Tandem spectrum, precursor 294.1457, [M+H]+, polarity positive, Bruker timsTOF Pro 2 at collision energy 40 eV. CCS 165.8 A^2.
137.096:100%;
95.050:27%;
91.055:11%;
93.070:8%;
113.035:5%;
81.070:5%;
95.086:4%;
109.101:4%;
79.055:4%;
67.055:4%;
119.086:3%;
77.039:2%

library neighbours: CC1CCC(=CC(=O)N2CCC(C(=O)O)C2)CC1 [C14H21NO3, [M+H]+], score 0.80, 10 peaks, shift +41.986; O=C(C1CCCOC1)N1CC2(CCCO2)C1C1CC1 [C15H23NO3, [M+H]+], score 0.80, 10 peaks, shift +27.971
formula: C14H19N3O4
smiles: O=C(Cn1nc(C)oc1=O)N1CC2(CCCO2)C1C1CC1
